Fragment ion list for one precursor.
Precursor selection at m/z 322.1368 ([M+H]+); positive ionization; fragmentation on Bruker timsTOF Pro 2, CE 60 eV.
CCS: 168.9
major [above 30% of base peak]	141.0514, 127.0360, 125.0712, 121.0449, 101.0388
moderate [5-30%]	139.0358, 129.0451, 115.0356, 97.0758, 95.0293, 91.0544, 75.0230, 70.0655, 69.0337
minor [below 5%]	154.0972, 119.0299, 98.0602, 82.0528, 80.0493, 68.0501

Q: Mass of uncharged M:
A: 321.1289
Q: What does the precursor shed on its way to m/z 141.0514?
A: C8H11N3O2
Q: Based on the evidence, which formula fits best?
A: C16H17F2N3O2
Q: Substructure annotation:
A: amide, benzene ring, pyrrolidine, aryl fluoride
Q: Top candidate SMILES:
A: Cc1noc(C2CCN(C(=O)CCc3cccc(F)c3F)C2)n1
